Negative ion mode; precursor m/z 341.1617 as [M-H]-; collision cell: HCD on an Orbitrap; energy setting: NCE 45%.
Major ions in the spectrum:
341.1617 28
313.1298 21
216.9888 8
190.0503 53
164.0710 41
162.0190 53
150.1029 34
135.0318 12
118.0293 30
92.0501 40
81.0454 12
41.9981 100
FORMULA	C18H22N4O3
SMILES	CCOC(=O)c1ccc(NC(=O)N2CCC(c3cnn(C)c3)C2)cc1
